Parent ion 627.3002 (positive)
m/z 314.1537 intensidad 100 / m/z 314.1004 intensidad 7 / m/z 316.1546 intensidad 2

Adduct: [2M+H]+
Formula: C14H23N3O3S
Precursor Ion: C28H47N6O6S2+
Instrument: Bruker timsTOF Pro 2
Collision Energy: 40 eV
Ccs: 243.2
